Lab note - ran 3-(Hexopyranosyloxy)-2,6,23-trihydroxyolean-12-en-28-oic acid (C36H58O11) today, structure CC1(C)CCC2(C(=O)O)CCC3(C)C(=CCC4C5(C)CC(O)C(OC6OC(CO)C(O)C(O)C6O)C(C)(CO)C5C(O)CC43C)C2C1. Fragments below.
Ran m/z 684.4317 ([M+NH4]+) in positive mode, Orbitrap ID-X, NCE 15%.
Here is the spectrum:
Less abundant (5–30 %):
173.1322 [C13H17+], 191.1788 [C14H23+], 203.1792 [C15H23+], 217.1590 [C15H21O+], 235.1690 [C15H23O2+], 247.1688 [C16H23O2+], 261.1846 [C17H25O2+], 287.1749, 405.3150 [C29H41O+], 407.3322 [C29H43O+], 421.3103 [C29H41O2+], 423.3262 [C29H43O2+], 425.3413 [C29H45O2+], 433.3098 [C30H41O2+], 441.3358 [C29H45O3+], 443.3522 [C29H47O3+]
Abundant (> 30 %):
439.3210 [C29H43O3+], 451.3207 [C30H43O3+], 469.3307 [C30H45O4+], 487.3414 [C30H47O5+]
